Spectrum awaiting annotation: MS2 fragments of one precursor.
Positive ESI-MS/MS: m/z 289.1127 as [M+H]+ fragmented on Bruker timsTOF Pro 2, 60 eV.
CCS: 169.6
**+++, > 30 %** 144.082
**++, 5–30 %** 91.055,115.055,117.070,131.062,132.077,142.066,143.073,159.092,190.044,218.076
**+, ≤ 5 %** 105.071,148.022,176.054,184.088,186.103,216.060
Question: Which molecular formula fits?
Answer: C14H16N4OS
Question: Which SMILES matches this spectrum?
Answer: NC(=O)CCSc1n[nH]c(-c2ccc3c(c2)CCC3)n1
